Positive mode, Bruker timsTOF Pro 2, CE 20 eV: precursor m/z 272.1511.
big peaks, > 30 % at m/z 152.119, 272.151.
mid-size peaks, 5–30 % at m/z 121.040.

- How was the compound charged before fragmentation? [M+H]+
- Predicted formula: C14H17N5O
- Can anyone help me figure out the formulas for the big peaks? 152.119 C8H14N3+; 121.040 C6H5N2O+
- Resolved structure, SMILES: O=C(Nc1ccccn1)c1nnc2n1CCCCCC2
